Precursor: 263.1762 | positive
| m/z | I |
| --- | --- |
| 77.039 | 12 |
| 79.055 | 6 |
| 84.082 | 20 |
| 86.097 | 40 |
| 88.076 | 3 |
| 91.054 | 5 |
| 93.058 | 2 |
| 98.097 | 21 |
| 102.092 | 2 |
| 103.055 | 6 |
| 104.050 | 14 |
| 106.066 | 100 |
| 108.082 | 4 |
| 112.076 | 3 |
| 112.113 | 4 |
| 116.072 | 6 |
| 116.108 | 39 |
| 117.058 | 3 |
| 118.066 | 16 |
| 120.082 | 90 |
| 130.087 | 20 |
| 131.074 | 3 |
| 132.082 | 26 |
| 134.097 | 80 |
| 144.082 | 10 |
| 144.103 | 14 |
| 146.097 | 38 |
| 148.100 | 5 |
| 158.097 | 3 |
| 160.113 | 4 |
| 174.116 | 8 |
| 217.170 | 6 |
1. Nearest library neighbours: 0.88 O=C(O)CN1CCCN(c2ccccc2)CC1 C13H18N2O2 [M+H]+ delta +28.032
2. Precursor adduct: [M+H]+
3. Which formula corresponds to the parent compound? C15H22N2O2
4. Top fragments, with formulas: 134.097 C9H12N+; 120.082 C8H10N+; 116.108 C6H14NO+; 106.066 C7H8N+; 86.097 C5H12N+
5. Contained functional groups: carboxylic acid, tertiary amine, aniline nitrogen, benzene ring
6. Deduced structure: CCC(C(=O)O)N1CCCN(c2ccccc2)CC1
7. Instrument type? Bruker timsTOF Pro 2
8. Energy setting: 40 eV
